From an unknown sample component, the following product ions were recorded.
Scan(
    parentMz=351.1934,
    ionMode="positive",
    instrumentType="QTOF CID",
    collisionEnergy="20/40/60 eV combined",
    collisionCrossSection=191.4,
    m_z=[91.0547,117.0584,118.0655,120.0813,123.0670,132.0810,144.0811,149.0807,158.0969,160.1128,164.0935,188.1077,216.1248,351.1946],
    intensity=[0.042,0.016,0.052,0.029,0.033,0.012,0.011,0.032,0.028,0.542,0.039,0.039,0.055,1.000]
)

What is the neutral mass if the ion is [M+H]+? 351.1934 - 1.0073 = 350.1861 Da.
Note: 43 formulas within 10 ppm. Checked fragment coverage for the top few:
C16H23FN6O2 -1.5 ppm, 95%
C19H22N6O +1.8 ppm, 95%
C16H26N6OS -7.9 ppm, 95%
Fragment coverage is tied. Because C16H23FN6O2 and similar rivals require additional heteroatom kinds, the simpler C19H22N6O is chosen (+1.8 ppm; RDBE 12).
Consistent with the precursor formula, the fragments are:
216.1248 C11H14N5+, loss of C8H9NO
188.1077 C12H14NO+, loss of C7H9N5
164.0935 C7H10N5+, loss of C12H13NO
160.1128 C11H14N+, loss of C8H9N5O
118.0655 C8H8N+, loss of C11H15N5O
91.0547 C7H7+, loss of C12H16N6O
The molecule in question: 3-({5-ethyl-[1,2,4]triazolo[1,5-a]pyrimidin-7-yl}amino)-1-(4-methylphenyl)piperidin-2-one (C19H22N6O), SMILES C1CCC(Nc2cc(CC)nc3ncnn23)C(=O)N1c1ccc(C)cc1.
